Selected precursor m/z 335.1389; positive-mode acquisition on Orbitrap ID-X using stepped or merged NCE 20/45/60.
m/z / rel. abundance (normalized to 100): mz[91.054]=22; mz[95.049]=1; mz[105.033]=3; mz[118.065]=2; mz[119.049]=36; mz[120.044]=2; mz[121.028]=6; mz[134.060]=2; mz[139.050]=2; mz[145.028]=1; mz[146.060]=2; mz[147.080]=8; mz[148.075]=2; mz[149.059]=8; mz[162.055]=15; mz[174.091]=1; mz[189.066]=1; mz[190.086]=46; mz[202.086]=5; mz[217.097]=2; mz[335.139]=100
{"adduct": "[M+H]+", "fragments": "119.049 C8H7O+, 105.033 C7H5O+, 91.054 C7H7+", "formula": "C20H18N2O3", "rdbe": "13", "groups": "ketone; benzene ring; pyrimidine", "smiles": "c1ccccc1C(=O)Cn1cnc(-c2ccc(OCC)cc2)cc1=O"}
